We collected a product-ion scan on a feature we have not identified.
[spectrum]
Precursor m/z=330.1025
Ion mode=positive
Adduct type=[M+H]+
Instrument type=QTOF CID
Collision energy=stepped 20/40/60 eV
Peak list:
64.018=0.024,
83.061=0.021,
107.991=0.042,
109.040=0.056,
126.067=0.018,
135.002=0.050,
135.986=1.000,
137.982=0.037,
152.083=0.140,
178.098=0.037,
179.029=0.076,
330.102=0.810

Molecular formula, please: C15H15N5O2S. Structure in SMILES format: COc1ccnc(N2CCN(C(=O)c3sccc3C#N)CC2)n1.
